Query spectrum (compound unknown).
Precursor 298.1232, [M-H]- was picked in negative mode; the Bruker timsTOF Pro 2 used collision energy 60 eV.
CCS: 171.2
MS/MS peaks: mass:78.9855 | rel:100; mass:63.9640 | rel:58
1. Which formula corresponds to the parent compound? C13H21N3O3S
2. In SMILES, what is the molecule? CC(C)CS(=O)(=O)CC(=O)NC1CCc2nccn2C1
